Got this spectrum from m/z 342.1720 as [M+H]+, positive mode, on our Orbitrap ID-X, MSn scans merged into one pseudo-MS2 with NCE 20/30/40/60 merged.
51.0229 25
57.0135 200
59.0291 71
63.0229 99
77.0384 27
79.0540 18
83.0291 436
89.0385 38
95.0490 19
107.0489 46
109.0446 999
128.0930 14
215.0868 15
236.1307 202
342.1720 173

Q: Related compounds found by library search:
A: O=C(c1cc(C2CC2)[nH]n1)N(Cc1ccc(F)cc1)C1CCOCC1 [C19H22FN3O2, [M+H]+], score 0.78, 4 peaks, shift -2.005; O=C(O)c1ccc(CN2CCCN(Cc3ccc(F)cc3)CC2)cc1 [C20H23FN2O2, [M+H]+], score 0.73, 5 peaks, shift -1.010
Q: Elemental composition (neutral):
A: C18H20FN5O
Q: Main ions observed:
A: 109.0446 C7H6F+, 107.0489 C7H7O+, 89.0385 C7H5+, 63.0229 C5H3+
Q: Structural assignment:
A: CCCn1nnnc1NCc1ccccc1OCc1ccc(F)cc1
